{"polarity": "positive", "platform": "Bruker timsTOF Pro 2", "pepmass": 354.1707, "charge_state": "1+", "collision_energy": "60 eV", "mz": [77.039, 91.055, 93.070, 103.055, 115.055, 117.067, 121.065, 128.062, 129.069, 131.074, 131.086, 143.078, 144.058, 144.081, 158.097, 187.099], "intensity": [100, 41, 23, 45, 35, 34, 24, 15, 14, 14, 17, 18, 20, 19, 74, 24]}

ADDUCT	[M+H]+
FORMULA	C21H23NO4
SMILES	CC(Oc1ccccc1)C(=O)N1CCC(C(=O)O)(c2ccccc2)CC1
